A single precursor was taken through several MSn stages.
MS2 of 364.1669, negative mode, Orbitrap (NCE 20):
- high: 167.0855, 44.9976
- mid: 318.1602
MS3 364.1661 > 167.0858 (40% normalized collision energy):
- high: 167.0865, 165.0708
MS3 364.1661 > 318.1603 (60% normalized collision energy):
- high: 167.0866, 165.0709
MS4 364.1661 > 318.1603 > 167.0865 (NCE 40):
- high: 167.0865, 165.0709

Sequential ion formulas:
C21H22N3O3- -(C8H11N3O3)-> C13H11-
C21H22N3O3- -(CH2O2)-> C20H20N3O- -(C7H9N3O)-> C13H11-
- How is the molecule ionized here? [M+HCOO]-
- Molecular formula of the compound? C20H21N3O
- Which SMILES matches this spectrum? O=C(NCCCn1ccnc1)C(c1ccccc1)c1ccccc1
